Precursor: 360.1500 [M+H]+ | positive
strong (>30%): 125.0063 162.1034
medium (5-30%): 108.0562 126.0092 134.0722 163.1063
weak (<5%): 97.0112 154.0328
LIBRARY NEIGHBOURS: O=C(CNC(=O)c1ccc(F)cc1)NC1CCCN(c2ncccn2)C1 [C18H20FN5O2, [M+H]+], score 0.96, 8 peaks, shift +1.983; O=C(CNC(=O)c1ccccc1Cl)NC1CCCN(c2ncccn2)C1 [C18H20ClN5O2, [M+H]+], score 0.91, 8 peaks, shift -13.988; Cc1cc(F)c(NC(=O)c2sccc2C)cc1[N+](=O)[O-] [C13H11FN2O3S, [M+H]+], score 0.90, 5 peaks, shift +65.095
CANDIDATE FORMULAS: C14H22FN5O3S (0.0 ppm), C16H26ClN3O2S (-2.0 ppm), C17H21N5O2S (+3.1 ppm); 72 CHNOPSFCl formulas within 10 ppm
FORMULA: C17H21N5O2S
PRECURSOR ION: C17H22N5O2S+
GROUPS: amide; piperidine; thiophene; pyrimidine
SMILES: Cc1ccc(C(=O)NCC(=O)NC2CCCN(c3ncccn3)C2)s1
INSTRUMENT: Bruker timsTOF Pro 2
COLLISION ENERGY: 40 eV
CCS: 178.4
